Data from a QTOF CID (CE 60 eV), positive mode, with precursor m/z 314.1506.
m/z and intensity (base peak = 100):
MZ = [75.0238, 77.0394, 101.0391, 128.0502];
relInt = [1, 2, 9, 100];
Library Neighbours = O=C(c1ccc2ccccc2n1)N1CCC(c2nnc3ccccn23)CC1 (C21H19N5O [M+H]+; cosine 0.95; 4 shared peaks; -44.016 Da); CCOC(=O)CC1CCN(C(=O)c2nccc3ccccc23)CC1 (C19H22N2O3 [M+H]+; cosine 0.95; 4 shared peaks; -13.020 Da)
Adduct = [M+H]+
Formula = C17H19N3O3
Smiles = COCC1(C(N)=O)CCCN1C(=O)c1nccc2ccccc12
